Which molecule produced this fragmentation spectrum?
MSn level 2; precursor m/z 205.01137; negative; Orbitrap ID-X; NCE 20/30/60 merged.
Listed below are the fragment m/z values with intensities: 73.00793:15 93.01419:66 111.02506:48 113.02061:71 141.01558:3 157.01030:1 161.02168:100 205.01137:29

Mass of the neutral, [M-H]- basis: 205.01137 + 1.0073 = 206.0186 Da
Even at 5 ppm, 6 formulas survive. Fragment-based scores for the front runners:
C6H10N2O2S2 +1.3 ppm, 57%
C8H5F3O3 -2.1 ppm, 100%
C11H4F2O2 +3.4 ppm, 51%
m/z 93.01419 fits C6H2F- from C8H5F3O3 but has no sub-formula in C6H10N2O2S2.
With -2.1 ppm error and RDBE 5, C8H5F3O3 fits the fragments better than the alternatives.
Breaking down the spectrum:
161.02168 C7H4F3O-, loss of carbon dioxide (CO2)
113.02061 C6H3F2-, loss of C2HFO3
111.02506 C6H4FO-, loss of C2F2O2
93.01419 C6H2F-, loss of C2H2F2O3
73.00793 C6H-, loss of C2H3F3O3
Answer: 3-(difluoromethoxy)-5-fluorobenzoic acid; C8H5F3O3; O=C(O)c1cc(F)cc(OC(F)F)c1
